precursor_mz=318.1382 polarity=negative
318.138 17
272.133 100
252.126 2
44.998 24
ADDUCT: [M+HCOO]-
FORMULA: C11H17F2N5O
PRECURSOR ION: C12H18F2N5O3-
SMILES: C1CC(F)(F)CCC1NC(=O)NCc1cnnn1C
NAME: 1-(4,4-difluorocyclohexyl)-3-[(1-methyl-1H-1,2,3-triazol-5-yl)methyl]urea
INSTRUMENT: Orbitrap ID-X
COLLISION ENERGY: NCE 15%
